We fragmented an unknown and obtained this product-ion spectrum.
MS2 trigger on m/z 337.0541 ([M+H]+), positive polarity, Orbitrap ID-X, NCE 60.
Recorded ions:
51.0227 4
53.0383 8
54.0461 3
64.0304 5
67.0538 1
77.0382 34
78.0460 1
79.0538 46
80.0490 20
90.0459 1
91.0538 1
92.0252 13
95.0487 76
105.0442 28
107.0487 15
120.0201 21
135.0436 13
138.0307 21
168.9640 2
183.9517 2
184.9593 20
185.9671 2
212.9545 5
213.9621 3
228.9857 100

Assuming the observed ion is [M+H]+, M is 337.0541 - 1.0073 = 336.0468 Da.
Elemental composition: C15H17BrN2O2, -1.5 ppm, RDBE 8.
Key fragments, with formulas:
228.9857 C9H10BrO2+, loss of C6H8N2
184.9593 C7H6BrO+, loss of C8H12N2O
135.0436 C8H7O2+, loss of C7H11BrN2
107.0487 C7H7O+, loss of C8H11BrN2O; hydroxybenzyl
105.0442 C6H5N2+, loss of C9H13BrO2
80.0490 C5H6N+, loss of C10H12BrNO2
77.0382 C6H5+, loss of C9H13BrN2O2; phenyl
Substructure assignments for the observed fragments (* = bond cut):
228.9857 *Cc1cc(Br)c(OC)c(OC)c1
135.0436 *c1cc(*)c(OC)c(OC)c1
105.0442 *NCc1ccncc1
80.0490 *c1ccncc1
Conclusion: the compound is COc1cc(CNCc2ccncc2)cc(Br)c1OC, formula C15H17BrN2O2.
